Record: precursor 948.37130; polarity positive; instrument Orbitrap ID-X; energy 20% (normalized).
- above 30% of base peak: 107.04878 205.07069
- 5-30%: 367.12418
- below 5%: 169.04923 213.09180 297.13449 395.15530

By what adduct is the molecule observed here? [M+NH4]+. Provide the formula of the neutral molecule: C42H58O23. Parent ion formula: C42H62NO23+. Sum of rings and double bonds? 14. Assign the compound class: Organooxygen compounds. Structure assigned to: Gymnoside III. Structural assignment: CC(=O)OCC1OC(OC(CC(=O)OCc2ccc(OC3OC(CO)C(O)C(O)C3O)cc2)(CC(C)C)C(=O)OCc2ccc(OC3OC(CO)C(O)C(O)C3O)cc2)C(O)C(O)C1O. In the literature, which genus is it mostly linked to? Gymnadenia.
